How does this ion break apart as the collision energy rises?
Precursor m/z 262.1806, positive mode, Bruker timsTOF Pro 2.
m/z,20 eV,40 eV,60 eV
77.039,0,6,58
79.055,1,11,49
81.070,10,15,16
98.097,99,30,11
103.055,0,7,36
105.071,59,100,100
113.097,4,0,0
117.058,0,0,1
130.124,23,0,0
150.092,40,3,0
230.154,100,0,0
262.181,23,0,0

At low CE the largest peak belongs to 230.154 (C15H20NO+); by high CE, 105.071 (C8H9+) is largest.
adduct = [M+H]+
formula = C16H23NO2
smiles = COC1CCCCC1NC(=O)C(C)c1ccccc1
name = N-(2-methoxycyclohexyl)-2-phenylpropanamide
